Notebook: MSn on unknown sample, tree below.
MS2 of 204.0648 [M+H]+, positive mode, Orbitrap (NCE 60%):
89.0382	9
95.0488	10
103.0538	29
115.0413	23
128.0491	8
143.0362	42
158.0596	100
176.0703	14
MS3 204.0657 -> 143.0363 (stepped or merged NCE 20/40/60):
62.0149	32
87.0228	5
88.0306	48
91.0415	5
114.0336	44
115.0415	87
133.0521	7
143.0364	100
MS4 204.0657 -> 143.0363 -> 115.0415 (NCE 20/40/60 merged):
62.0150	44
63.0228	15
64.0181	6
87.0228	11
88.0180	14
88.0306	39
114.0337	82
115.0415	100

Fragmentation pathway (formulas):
C11H10NO3+ -(C2H5O2)-> C9H5NO+ -(CO)-> C8H5N+
Formula	C11H9NO3
Smiles	COc1ccc2nc(C(=O)O)ccc2c1
